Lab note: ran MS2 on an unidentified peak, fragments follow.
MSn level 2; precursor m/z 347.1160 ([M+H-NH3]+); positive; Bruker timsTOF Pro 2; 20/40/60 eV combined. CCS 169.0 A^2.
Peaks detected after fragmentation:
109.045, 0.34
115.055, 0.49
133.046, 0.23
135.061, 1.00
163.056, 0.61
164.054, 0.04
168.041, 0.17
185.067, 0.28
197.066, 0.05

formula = C16H18FN5O4
name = 3-[(5-ethyl-4-nitro-1H-pyrazol-3-yl)formamido]-2-[(4-fluorophenyl)methyl]propanamide
smiles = CCc1[nH]nc(C(=O)NCC(Cc2ccc(F)cc2)C(N)=O)c1[N+](=O)[O-]
